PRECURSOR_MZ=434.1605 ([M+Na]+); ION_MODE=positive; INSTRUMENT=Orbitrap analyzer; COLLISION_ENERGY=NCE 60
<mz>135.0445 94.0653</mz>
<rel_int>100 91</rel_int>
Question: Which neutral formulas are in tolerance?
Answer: C20H29NO6S (-0.7 ppm), C10H25ClF3N9O3 (-2.0 ppm), C18H29ClF3N3S (-2.4 ppm); 57 CHNOPSFCl formulas within 5 ppm
Question: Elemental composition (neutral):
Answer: C20H29NO6S
Question: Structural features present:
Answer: ester; methoxy; sulfonamide; benzene ring; piperidine
Question: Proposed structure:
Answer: COC(=O)C1CCN(S(=O)(=O)CCCOc2cccc3c2OC(C)(C)C3)CC1
